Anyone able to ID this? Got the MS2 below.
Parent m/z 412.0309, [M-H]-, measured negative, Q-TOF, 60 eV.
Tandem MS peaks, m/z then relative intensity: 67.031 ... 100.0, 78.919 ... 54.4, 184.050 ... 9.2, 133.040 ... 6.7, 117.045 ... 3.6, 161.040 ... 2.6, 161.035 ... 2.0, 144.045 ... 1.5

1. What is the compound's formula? C19H16BrN3O3
2. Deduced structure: CCOC(=O)c1ccc(-n2ccnc2)c(NC(=O)c2cccc(Br)c2)c1
